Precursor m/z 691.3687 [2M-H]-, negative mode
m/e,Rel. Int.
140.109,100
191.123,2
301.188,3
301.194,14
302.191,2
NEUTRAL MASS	346.1893
FORMULA	C19H26N2O4
FRAGMENTS	301.194 C18H25N2O2-; 140.109 C8H14NO-
NAME	2-(3,4-dimethylphenyl)-2-[2-(2-oxoazocan-1-yl)acetamido]acetic acid
SMILES	O=C(O)C(NC(=O)CN1CCCCCCC1=O)c1ccc(C)c(C)c1
INSTRUMENT	Bruker timsTOF Pro 2
COLLISION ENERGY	60 eV
CCS	259.9
